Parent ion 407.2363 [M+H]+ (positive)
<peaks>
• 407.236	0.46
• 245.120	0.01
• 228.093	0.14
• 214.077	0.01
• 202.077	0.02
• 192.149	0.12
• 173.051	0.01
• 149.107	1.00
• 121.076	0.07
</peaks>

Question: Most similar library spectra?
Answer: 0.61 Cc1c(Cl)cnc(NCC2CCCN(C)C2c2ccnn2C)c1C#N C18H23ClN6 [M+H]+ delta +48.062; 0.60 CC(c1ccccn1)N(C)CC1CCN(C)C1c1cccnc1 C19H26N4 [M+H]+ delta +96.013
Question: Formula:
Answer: C23H27FN6
Question: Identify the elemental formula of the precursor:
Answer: C23H28FN6+
Question: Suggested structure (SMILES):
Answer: CN(Cc1c2c(nn1C)CCCC2)C1CN(c2ccc(-c3ccc(F)cc3)nn2)C1
Question: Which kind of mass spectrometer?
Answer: Orbitrap ID-X
Question: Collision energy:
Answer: NCE 20/30/60 merged
